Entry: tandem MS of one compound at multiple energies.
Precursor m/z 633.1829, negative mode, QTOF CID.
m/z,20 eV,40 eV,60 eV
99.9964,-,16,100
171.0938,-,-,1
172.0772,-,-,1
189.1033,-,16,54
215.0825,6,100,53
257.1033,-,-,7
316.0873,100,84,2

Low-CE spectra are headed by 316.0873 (C14H14N5O2S-); high-CE spectra are headed by 99.9964 (C2H2N3S-).
{"adduct": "[2M-H]-", "fragments": "316.0873 C14H14N5O2S-, 215.0825 C12H11N2O2-, 189.1033 C11H13N2O-, 99.9964 C2H2N3S-", "formula": "C14H15N5O2S", "smiles": "O=C(Nc1nncs1)NC(CO)Cc1c[nH]c2ccccc12"}
